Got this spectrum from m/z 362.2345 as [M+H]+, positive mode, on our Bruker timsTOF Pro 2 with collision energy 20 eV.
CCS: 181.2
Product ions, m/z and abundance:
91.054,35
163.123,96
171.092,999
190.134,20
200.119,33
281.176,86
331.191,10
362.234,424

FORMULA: C22H27N5
RDBE: 12
SMILES: CN1CCC(CNCc2cnn(Cc3ccccc3)c2)C1c1cccnc1
